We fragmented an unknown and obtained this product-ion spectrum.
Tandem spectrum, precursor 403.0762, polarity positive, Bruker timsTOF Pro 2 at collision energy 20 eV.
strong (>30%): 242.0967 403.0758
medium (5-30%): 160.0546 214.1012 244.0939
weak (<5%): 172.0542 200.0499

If [M+H]+ is correct, the neutral compound is 403.0762 - 1.0073 = 402.0689 Da.
Of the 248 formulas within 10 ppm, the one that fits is C16H20Cl2N4O2S (+1.3 ppm, RDBE 8).
Main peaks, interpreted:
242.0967 C10H16N3O2S+, loss of C6H5Cl2N
214.1012 C9H16N3OS+, loss of C7H5Cl2NO
160.0546 C5H10N3OS+, loss of C11H11Cl2NO
The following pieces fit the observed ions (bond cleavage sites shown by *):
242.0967 *C(=O)C(Sc1nnc(O)n1CCC)C(C)C
214.1012 *C(Sc1nnc(O)n1CCC)C(C)C
160.0546 *Sc1nnc(O)n1CCC
The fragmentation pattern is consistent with CCCn1c(O)nnc1SC(C(=O)Nc1cc(Cl)ccc1Cl)C(C)C, formula C16H20Cl2N4O2S.
Note: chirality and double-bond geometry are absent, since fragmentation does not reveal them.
